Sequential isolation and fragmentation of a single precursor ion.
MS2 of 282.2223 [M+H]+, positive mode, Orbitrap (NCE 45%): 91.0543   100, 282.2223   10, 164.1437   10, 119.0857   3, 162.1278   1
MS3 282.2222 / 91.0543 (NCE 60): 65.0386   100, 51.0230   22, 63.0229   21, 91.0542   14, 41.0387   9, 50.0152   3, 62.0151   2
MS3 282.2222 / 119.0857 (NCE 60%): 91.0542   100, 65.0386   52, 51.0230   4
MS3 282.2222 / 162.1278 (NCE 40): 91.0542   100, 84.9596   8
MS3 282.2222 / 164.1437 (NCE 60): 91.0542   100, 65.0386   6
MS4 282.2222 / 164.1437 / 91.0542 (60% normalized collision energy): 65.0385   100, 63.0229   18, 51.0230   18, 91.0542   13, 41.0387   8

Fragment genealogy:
C20H28N+, minus C13H21N gives C7H7+
C20H28N+, minus C11H17N gives C9H11+
C20H28N+, minus C9H12 gives C11H16N+
C20H28N+, minus C9H10 gives C11H18N+, minus C4H11N gives C7H7+
Which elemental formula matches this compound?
C20H27N
What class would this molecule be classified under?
Benzenoids > Benzene and substituted derivatives > Phenylpropylamines
Proposed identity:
Alverine
Resolved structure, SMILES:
CCN(CCCc1ccccc1)CCCc1ccccc1
